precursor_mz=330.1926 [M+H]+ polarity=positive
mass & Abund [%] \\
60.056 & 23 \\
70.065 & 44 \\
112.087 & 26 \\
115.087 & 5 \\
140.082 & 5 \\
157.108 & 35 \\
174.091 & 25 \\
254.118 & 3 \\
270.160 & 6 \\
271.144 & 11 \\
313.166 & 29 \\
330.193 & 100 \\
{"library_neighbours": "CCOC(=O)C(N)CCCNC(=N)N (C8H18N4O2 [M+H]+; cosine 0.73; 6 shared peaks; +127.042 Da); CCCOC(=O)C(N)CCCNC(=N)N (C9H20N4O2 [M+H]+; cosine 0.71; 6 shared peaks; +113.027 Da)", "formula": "C17H23N5O2", "fragments": "313.166 C17H21N4O2+; 157.108 C6H13N4O+; 70.065 C4H8N+", "groups": "amide; methoxy; primary amine; guanidine; benzene ring", "name": "H-Arg-4MbetaNA", "smiles": "COc1cc(NC(=O)C(N)CCCN=C(N)N)cc2ccccc12", "instrument": "Orbitrap ID-X", "collision_energy": "NCE 20%"}
